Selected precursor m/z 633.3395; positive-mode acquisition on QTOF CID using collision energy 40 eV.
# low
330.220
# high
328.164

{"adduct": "[2M+Na]+", "formula": "C16H23N3O3"}
